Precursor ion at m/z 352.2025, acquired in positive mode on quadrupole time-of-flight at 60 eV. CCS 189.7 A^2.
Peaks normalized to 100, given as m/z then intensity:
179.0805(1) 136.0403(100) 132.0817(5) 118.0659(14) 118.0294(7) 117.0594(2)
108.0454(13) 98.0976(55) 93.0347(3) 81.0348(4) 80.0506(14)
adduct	[M+H]+
formula	C21H25N3O2
groups	amide; aniline nitrogen; benzene ring; pyridine; piperidine
smiles	Cc1cc(=O)[nH]cc1C(=O)N1CCC(CN2CCc3ccccc32)CC1
